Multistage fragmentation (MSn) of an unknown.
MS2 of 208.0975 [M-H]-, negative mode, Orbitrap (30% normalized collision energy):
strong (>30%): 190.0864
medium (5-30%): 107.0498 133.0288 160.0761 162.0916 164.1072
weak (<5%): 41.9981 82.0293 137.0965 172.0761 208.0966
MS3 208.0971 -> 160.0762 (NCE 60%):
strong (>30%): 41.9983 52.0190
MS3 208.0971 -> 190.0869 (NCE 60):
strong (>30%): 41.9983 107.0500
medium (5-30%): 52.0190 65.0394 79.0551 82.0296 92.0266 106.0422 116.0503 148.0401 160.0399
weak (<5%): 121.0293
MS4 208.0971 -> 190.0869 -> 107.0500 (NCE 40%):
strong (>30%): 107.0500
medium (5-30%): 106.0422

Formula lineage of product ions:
C11H14NO3- -(CH4O2)-> C10H10NO-
C11H14NO3- -(H2O)-> C11H12NO2- -(C4H5NO)-> C7H7O-
- Elemental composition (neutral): C11H15NO3
- Tentative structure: O=C(O)C1CC=CCC1C(=O)NC1CC1
